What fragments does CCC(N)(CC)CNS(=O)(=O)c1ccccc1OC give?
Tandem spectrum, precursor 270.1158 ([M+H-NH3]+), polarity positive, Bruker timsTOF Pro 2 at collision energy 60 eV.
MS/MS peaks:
77.039 100
92.026 9
84.081 7
79.054 4
95.049 3
Collision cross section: 157.2
